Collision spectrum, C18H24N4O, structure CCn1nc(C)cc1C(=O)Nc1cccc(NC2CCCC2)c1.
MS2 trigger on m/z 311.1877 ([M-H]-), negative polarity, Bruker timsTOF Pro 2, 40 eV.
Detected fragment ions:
# +++ (>30%)
81.0464 [C4H5N2-]	201.1034 [C12H13N2O-]
# ++ (5-30%)
133.0408 [C7H5N2O-]	199.0869 [C12H11N2O-]	199.0959
# + (<5%)
284.1762 [C17H22N3O-]
Ion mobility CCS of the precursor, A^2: 188.4
